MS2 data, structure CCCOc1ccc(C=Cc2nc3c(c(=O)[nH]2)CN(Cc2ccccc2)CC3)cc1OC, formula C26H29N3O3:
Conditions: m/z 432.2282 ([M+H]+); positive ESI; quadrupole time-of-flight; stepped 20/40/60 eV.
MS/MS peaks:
| m/z | rel. int. |
|---|---|
| 313.1552 | 999 |
| 91.0545 | 679 |
| 432.2291 | 531 |
| 271.1084 | 267 |
| 120.0812 | 125 |
| 255.0772 | 57 |
| 256.0830 | 54 |
| 269.0918 | 44 |
| 227.0825 | 44 |
| 228.0896 | 42 |
| 176.0714 | 40 |
| 144.0446 | 37 |
| 241.0971 | 36 |
| 96.0447 | 35 |
| 327.1709 | 23 |
| 340.1661 | 22 |
